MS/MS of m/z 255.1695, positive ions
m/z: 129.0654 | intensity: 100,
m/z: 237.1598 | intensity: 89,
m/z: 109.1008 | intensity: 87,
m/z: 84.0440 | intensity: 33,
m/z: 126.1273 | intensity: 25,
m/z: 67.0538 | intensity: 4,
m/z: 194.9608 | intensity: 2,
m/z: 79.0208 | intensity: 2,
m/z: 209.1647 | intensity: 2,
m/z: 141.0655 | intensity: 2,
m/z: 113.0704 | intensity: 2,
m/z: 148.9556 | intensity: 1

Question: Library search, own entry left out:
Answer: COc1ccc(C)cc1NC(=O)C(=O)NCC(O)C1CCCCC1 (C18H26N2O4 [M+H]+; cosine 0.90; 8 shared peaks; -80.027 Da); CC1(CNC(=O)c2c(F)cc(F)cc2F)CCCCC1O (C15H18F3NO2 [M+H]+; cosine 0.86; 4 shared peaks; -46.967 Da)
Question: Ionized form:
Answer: [M+H]+
Question: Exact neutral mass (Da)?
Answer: 254.1630
Question: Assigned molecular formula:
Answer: C13H22N2O3
Question: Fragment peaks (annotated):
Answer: 237.1598 C13H21N2O2+, 129.0654 C5H9N2O2+, 126.1273 C8H16N+, 109.1008 C8H13+, 84.0440 C4H6NO+, 67.0538 C5H7+
Question: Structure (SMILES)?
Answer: N1C(=O)CCC1C(=O)NCC1(O)CCCC(C)C1
Question: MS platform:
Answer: Orbitrap ID-X
Question: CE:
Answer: 20% (normalized)
